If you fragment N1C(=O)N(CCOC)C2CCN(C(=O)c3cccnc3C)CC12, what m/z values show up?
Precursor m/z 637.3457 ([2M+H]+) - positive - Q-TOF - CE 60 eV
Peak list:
ms2 = [(319.1778, 100, "C16H23N4O3+"), (120.0448, 87, "C7H6NO+"), (287.1508, 86, "C15H19N4O2+"), (92.0507, 12, "C6H6N+"), (125.0710, 2, "C6H9N2O+"), (122.0605, 2, "C7H8NO+")]
